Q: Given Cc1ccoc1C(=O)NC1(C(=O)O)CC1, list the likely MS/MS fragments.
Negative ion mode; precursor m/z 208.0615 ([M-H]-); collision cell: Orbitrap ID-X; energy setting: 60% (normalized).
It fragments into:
mz,intensity,formula
40.019,5,C2H2N-
41.003,79,C2HO-
41.998,33,CNO-
52.019,10,C3H2N-
55.019,100,C3H3O-
63.024,78,C5H3-
79.019,6,C5H3O-
81.035,52,C5H5O-
